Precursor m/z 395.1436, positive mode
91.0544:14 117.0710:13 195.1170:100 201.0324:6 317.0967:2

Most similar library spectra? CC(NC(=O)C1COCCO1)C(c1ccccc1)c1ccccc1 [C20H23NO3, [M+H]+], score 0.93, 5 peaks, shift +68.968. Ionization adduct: [M+H]+. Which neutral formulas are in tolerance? C15H28ClN4O2PS (+1.0 ppm), C12H23FN8O2S2 (-1.6 ppm), C22H22N2O3S (+3.1 ppm), C16H22ClF3N4O2 (-5.1 ppm), C17H31O4PS2 (-9.7 ppm); 151 CHNOPSFCl formulas within 10 ppm. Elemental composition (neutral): C22H22N2O3S. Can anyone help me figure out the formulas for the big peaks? 201.0324 C7H9N2O3S+; 195.1170 C15H15+; 117.0710 C9H9+. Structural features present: amide; sulfonamide; benzene ring. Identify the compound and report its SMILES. CC(CNS(=O)(=O)c1ccc(C(N)=O)cc1)(c1ccccc1)c1ccccc1. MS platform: Bruker timsTOF Pro 2. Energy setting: 20 eV. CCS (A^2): 198.0.
